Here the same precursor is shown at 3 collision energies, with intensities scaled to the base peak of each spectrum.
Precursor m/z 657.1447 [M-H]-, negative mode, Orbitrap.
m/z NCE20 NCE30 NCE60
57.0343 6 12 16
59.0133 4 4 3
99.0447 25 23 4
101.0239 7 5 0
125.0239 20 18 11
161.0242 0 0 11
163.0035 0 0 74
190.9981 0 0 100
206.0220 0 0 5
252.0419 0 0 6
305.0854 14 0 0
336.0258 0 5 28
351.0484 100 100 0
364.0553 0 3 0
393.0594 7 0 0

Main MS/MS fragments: 351.0484 C19H11O7-, 336.0258 C18H8O7-, 305.0854 C12H17O9-, 161.0242 C9H5O3-, 125.0239 C6H5O3-, 99.0447 C5H7O2-, 57.0343 C3H5O-. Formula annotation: C31H30O16. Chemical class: Phenylpropanoids and polyketides > Coumarins and derivatives > Coumarin glycosides. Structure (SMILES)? c12cc(OC)c(OC3OC(COC(=O)CC(C)(O)CC(=O)O)C(O)C(O)C3O)cc1oc(=O)c(Oc1ccc3ccc(=O)oc3c1)c2. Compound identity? HY-N8128. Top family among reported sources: Thymelaeaceae.
